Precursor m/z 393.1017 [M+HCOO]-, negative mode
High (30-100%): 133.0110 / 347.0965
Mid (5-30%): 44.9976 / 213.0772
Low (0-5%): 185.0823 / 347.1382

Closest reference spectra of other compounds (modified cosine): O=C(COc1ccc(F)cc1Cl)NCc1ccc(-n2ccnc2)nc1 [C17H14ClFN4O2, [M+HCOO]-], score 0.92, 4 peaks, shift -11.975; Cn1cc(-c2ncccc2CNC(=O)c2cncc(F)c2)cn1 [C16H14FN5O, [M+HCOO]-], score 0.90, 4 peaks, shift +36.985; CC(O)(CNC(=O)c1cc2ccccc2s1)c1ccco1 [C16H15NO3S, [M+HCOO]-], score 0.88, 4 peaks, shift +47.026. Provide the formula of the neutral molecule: C19H16N4OS. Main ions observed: 347.0965 C19H15N4OS-; 213.0772 C11H9N4O-; 185.0823 C10H9N4-; 133.0110 C8H5S-. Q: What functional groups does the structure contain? amide; benzene ring; pyridine; thiophene; pyrazole. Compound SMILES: Cn1cc(-c2ccc(CNC(=O)c3cc4ccccc4s3)cn2)cn1. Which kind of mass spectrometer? Orbitrap ID-X. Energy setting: NCE 15/20/60 merged.
